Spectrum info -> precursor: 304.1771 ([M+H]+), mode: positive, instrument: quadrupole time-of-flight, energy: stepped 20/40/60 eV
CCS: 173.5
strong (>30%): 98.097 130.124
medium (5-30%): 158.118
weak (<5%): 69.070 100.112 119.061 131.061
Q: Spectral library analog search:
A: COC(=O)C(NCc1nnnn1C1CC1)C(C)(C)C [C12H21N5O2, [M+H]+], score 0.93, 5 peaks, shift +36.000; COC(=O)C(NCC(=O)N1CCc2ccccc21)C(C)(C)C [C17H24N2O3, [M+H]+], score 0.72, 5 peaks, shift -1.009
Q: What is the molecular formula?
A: C15H21N5O2
Q: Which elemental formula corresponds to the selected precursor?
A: C15H22N5O2+
Q: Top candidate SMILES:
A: COC(=O)C(NCc1nnnn1-c1ccccc1)C(C)(C)C
Q: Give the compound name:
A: methyl (2S)-3,3-dimethyl-2-{[(1-phenyl-1H-1,2,3,4-tetrazol-5-yl)methyl]amino}butanoate
